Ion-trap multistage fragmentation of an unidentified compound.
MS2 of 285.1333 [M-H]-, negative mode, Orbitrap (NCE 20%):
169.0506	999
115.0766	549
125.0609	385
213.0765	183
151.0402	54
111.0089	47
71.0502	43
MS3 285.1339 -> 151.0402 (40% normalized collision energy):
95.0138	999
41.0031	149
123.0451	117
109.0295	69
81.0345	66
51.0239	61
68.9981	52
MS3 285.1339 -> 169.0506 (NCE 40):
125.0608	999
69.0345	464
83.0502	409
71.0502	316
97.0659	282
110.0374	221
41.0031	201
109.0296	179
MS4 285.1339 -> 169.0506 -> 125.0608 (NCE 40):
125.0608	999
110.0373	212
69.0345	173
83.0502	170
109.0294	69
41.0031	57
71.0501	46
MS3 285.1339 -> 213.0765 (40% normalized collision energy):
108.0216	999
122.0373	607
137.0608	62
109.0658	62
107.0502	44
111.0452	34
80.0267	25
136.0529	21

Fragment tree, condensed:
C14H21O6- -(C6H14O3)-> C8H7O3-
C14H21O6- -(C6H12O2)-> C8H9O4- -(CO2)-> C7H9O2-
C14H21O6- -(C4H8O)-> C10H13O5-
1. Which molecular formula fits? C14H22O6
2. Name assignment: methyl 2-ethyl-4-[(3R,4R,5S)-5-hydroxy-4,5-dimethyl-2-oxooxolan-3-yl]-2-methyl-3-oxobutanoate
3. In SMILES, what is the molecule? CCC(C)(C(=O)CC1C(=O)OC(C)(O)C1C)C(=O)OC
4. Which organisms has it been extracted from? Curvularia spicifera
